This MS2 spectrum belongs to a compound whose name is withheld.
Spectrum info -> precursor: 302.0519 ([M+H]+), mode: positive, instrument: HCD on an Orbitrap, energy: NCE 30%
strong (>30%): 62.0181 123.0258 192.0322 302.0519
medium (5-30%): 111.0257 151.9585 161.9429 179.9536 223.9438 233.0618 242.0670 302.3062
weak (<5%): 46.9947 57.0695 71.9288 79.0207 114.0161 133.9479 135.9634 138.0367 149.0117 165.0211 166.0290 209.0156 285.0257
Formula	C15H12ClN3S
Smiles	Clc1ccc2nc(N3CCc4sccc4C3)cnc2c1
